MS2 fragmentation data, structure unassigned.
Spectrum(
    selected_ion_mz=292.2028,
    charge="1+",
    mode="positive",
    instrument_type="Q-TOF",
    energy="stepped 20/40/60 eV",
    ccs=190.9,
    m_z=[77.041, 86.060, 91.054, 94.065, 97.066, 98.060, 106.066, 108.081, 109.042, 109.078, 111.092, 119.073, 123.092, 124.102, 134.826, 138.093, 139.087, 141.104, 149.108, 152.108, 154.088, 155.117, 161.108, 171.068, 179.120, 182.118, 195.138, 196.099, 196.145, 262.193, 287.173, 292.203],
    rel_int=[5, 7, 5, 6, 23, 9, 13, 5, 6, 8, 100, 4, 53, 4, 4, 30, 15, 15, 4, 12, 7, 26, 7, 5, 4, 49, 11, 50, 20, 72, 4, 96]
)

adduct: [M+H]+
formula: C16H25N3O2
smiles: Cc1nn(C)c(C)c1C1OCCC1NCC1=CCCOC1
